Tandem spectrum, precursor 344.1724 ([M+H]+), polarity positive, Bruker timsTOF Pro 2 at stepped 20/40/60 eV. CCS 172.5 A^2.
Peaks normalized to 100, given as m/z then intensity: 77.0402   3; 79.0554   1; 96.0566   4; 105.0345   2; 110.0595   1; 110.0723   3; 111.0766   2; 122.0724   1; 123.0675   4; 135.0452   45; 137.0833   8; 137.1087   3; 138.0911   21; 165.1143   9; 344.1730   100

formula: C17H21N5O3
smiles: N1(C(C)C(=O)NCc2ccc3c(c2)OCO3)CCn2c(C)nnc2C1
